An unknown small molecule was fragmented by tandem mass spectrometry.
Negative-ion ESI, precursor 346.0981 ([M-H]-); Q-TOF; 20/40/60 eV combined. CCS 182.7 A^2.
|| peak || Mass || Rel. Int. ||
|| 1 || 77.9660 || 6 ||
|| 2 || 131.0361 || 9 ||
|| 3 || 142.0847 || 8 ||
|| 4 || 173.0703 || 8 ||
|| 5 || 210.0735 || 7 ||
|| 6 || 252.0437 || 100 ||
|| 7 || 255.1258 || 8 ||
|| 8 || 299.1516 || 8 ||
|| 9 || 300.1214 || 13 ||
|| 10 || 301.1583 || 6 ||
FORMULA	C15H17N5O3S
SMILES	O=S(=O)(NC(C)c1ncc[nH]1)c1cnn(-c2ccccc2OC)c1
